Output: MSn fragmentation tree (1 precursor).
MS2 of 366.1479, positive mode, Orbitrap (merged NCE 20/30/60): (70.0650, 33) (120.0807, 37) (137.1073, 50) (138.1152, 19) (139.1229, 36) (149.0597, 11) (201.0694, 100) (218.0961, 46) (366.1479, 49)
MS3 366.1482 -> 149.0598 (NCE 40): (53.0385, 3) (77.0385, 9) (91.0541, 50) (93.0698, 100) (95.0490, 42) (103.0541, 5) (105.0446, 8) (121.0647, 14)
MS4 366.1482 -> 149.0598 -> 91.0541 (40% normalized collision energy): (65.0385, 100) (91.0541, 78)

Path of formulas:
C17H24N3O4S+ -(C8H15N3O2S)-> C9H9O2+ -(C2H2O2)-> C7H7+
1. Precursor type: [M+H]+
2. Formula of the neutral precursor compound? C17H23N3O4S
3. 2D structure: CCc1nn(C)c(CC)c1S(=O)(=O)NC(C(=O)O)c1cccc(C)c1
